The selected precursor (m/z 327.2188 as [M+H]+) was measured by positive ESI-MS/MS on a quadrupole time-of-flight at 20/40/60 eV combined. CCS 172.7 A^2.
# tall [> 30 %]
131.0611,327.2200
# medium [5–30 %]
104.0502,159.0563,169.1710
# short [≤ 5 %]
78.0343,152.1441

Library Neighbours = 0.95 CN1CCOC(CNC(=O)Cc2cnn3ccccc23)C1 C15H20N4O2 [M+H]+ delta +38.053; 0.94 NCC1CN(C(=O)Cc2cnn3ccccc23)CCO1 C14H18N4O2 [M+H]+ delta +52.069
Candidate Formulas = C17H31N2O2P (-2.4 ppm), C19H26N4O (+2.6 ppm), C12H23FN10 (+7.4 ppm); 20 CHNOPSFCl formulas within 10 ppm
Formula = C19H26N4O
Smiles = O=C(Cc1cnn2ccccc12)N1CCCC(C2CCNCC2)C1
